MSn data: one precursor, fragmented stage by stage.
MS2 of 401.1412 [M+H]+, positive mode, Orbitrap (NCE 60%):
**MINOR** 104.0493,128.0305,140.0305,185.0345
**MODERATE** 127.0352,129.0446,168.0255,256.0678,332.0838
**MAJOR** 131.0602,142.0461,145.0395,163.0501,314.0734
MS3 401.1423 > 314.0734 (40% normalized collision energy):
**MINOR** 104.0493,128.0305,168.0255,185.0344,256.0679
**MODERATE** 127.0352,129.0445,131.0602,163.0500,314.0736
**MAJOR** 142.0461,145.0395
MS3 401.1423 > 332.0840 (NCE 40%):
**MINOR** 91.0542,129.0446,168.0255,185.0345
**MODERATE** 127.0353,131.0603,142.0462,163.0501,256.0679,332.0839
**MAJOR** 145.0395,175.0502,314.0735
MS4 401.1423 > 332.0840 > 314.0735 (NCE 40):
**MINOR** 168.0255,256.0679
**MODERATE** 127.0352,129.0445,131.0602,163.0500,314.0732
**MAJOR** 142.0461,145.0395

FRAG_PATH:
C20H19F2N4O3+ -(C4H9NO)-> C16H10F2N3O2+
What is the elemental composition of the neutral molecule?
C20H18F2N4O3
Assigned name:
N-(2,4-DIFLUOROPHENYL)-2-[3-(MORPHOLINE-4-CARBONYL)-1H-INDAZOL-1-YL]ACETAMIDE
SMILES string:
O=C(Cn1nc(C(=O)N2CCOCC2)c2ccccc21)Nc1ccc(F)cc1F
